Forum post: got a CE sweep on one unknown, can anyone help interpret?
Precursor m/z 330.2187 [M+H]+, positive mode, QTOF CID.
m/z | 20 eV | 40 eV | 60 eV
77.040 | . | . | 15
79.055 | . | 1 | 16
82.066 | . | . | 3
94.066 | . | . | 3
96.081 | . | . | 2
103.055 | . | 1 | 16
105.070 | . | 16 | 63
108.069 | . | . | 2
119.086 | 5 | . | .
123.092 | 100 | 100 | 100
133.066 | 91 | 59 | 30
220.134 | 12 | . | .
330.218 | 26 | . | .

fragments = 220.134 C13H18NO2+, 133.066 C9H9O+, 123.092 C7H11N2+, 105.070 C8H9+, 103.055 C8H7+, 77.040 C6H5+
formula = C19H27N3O2
smiles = COCCN(Cc1c(C)nn(C)c1C)C(=O)c1ccc(C)c(C)c1
